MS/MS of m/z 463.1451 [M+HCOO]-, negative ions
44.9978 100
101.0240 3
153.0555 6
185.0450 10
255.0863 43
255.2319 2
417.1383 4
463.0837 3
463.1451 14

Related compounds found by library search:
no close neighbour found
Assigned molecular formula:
C18H26O11
Major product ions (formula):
417.1383 C18H25O11-; 255.0863 C12H15O6-; 185.0450 C8H9O5-; 153.0555 C8H9O3-; 44.9978 CHO2-
To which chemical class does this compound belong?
Prenol lipids / Terpene glycosides
Natural-product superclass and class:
Terpenoids > Monoterpenoids
SMILES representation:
CC=C1C(OC2OC(CO)C(O)C(O)C2O)OC=C(C(=O)OC)C1CC(=O)OC
Name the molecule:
oleoside dimethyl ester
Family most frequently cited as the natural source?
Oleaceae
Which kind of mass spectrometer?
Orbitrap ID-X
CE:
15% (normalized)
